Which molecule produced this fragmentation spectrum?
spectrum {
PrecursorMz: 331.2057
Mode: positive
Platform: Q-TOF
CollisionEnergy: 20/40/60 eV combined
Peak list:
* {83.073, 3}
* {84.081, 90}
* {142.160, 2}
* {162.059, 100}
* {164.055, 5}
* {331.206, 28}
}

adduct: [M+H]+
neutral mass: 330.1977
precursor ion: C16H31N2O3S+
fragments: 162.059 C6H12NO2S+, 84.081 C5H10N+
diagnostic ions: 84.081 = tetrahydropyridinium (piperidine type)
formula: C16H30N2O3S
rdbe: 3
groups: amide, sulfonamide, piperidine, long alkyl chain
smiles: CS(=O)(=O)N1CCCCC1C(=O)NCC1CCCCCCC1
